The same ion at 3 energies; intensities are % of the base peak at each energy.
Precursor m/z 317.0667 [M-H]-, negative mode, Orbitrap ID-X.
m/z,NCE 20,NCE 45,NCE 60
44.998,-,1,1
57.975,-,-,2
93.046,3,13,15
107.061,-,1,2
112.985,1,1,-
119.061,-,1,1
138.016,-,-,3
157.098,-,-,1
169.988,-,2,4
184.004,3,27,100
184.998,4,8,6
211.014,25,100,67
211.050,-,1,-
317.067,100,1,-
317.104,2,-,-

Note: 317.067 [C15H11F2N4S-] is the top peak at low CE, replaced by 184.004 [C8H4F2NS-] once the energy is high.
1. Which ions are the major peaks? 211.014 C9H5F2N2S-; 184.004 C8H4F2NS-; 93.046 C5H5N2-
2. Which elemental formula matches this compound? C15H12F2N4S
3. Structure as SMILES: c1cccc(N2CC(Nc3nc4c(F)cc(F)cc4s3)C2)n1
